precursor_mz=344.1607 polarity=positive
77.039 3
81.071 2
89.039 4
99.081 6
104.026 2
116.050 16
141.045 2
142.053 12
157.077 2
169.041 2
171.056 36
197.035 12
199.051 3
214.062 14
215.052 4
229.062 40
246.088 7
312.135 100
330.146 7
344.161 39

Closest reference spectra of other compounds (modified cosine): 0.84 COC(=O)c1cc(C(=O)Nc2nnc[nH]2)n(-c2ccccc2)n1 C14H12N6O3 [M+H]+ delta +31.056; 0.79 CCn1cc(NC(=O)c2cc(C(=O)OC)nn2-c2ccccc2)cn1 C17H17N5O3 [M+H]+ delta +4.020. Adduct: [M+H]+. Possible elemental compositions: C18H21N3O4 (+0.6 ppm), C16H23F2N3OS (+1.3 ppm), C14H25F3NO3P (+2.9 ppm), C14H28F2NO2PS (-3.6 ppm), C14H25N5OS2 (+9.8 ppm); 52 CHNOPSFCl formulas within 10 ppm. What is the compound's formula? C18H21N3O4. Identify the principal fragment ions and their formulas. 312.135 C17H18N3O3+; 229.062 C12H9N2O3+; 214.062 C11H8N3O2+; 197.035 C11H5N2O2+; 171.056 C10H7N2O+. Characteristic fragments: 77.039 = phenyl. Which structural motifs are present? ester, amide, methoxy, benzene ring, pyrazole. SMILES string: c1(C(=O)OC)cc(C(=O)NC(C)C2CCCO2)n(-c2ccccc2)n1. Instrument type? Bruker timsTOF Pro 2. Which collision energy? 20/40/60 eV combined. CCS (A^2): 183.6.
